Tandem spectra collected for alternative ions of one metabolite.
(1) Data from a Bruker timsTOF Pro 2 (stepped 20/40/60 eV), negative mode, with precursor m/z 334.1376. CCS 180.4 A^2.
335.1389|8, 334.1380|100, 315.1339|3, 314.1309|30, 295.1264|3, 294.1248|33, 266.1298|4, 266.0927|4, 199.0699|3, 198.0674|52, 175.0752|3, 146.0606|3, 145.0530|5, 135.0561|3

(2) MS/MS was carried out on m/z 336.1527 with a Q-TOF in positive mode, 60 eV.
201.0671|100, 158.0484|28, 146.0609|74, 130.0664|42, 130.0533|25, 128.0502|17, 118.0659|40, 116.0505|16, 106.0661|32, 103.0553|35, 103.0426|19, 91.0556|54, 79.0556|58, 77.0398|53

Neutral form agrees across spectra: 335.1449 from 334.1376 as [M-H]-; 335.1454 from 336.1527 as [M+H]+.
formula: C17H19F2N3O2
fragments: from the [M-H]- precursor, 314.1309 C17H17FN3O2-; 294.1248 C17H16N3O2-; 266.1298 C16H16N3O-; 266.0927 C15H12N3O2-; 198.0674 C11H8N3O-
smiles: Cc1ccc(-n2[nH]c(C(=O)N3CCCCC3C(F)F)cc2=O)cc1
